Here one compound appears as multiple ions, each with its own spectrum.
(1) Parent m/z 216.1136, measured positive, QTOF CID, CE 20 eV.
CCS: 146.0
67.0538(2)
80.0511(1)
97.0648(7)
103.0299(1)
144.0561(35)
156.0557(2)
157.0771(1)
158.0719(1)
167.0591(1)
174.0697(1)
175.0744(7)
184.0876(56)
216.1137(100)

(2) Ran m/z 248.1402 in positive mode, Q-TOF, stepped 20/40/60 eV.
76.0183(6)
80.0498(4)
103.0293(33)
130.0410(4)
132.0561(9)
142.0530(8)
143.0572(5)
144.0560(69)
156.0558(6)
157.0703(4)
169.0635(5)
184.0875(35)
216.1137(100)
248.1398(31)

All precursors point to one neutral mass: 247.1325 from 216.1136 as [M+H-CH3OH]+, 247.1329 from 248.1402 as [M+H]+.
FORMULA	C13H17N3O2
FRAGMENTS	from the [M+H-CH3OH]+ precursor, 184.0876 C11H10N3+; 175.0744 C9H9N3O+; 144.0561 C8H6N3+; 97.0648 C6H9O+
SMILES	COCC1CC(OC)CN1c1cc(C#N)ccn1
